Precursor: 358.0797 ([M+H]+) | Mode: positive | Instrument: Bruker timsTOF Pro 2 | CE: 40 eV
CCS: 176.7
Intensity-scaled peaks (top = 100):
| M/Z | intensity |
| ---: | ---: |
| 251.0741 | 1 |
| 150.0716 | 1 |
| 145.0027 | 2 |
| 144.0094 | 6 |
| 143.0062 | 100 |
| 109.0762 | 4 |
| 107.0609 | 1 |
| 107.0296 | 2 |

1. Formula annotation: C15H17ClFN3O2S
2. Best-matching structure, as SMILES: O=S1(=O)CCN(Cc2c(F)cccc2Cl)C(c2cnn(C)c2)C1
